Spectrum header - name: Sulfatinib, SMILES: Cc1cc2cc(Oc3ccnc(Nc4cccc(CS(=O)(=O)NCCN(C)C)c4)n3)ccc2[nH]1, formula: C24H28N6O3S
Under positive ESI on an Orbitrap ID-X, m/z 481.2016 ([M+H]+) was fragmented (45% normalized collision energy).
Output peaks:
# Abundant
329.140
# Less abundant
72.081	260.118	235.123
# Low abundance
160.076	70.029	58.065	89.107	312.114
